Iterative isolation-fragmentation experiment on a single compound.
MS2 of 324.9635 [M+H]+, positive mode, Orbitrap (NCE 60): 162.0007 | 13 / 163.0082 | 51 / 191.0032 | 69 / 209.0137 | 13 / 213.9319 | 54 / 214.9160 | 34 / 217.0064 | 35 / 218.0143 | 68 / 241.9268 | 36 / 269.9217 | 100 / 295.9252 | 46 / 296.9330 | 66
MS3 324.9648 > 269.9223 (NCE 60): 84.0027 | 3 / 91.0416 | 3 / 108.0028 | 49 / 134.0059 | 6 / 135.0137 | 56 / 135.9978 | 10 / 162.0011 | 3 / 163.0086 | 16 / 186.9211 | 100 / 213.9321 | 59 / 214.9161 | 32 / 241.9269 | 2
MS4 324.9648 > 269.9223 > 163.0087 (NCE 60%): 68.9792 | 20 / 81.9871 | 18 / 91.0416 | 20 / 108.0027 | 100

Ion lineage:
C12H10BrN2O2S+ -(C3H5N)-> C9H5BrNO2S+
formula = C12H9BrN2O2S
smiles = CCOc1c(Br)ccc2c1sc1nc[nH]c(=O)c12
name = 7-bromo-8-ethoxy[1]benzothieno[2,3-d]pyrimidin-4(3H)-one
